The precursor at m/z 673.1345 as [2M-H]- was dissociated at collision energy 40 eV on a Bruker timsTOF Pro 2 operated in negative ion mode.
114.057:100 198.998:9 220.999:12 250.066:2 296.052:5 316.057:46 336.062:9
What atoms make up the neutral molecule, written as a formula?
C12H14F3N3O3S
Suggested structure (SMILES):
Cc1csc(C(NC(=O)N2CCC(C(=O)O)C2)C(F)(F)F)n1
